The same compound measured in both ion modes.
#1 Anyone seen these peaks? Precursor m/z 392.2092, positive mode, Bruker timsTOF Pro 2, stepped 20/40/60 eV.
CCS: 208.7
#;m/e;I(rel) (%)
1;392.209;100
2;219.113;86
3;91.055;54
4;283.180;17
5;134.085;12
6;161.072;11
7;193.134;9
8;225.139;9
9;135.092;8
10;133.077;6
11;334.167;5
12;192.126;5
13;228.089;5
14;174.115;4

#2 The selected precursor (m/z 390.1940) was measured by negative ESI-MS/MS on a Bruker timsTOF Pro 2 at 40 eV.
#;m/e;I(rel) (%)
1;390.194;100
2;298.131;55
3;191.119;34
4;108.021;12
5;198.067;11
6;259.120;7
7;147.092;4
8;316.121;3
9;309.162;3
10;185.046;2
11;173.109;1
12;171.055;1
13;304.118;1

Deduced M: 391.2019 from 392.2092 as [M+H]+, 391.2013 from 390.1940 as [M-H]-.
Q: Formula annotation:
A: C22H25N5O2
Q: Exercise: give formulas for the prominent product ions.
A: from the [M+H]+ precursor, 219.113 C12H15N2O2+; 193.134 C11H17N2O+; 161.072 C9H9N2O+; 134.085 C8H10N2+; 91.055 C7H7+
Q: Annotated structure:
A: c1nc(N2CC(C)OC(C)C2)ccc1C(=O)Nc1ccnn1Cc1ccccc1
